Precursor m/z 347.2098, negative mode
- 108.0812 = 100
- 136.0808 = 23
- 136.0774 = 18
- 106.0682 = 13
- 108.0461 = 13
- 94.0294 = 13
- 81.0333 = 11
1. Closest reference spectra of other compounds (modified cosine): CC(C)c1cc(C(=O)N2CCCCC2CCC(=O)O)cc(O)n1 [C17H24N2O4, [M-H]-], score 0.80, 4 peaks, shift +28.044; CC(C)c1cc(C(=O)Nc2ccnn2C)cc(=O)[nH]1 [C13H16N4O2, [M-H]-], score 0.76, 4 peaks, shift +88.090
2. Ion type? [M-H]-
3. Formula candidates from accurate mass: C18H28N4O3 (+2.7 ppm), C18H28F4N2 (-5.1 ppm), C13H26F2N8O (-7.7 ppm), C15H29F5N2O (-8.4 ppm); 21 CHNOPSFCl formulas within 10 ppm
4. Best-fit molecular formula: C18H28N4O3
5. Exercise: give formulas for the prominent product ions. 136.0774 C8H10NO-, 108.0812 C7H10N-, 106.0682 C7H8N-
6. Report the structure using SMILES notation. CCNC(=O)CN1CCCN(C(=O)c2cc(O)nc(C(C)C)c2)CC1
7. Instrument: Bruker timsTOF Pro 2
8. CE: 60 eV
9. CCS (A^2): 185.6
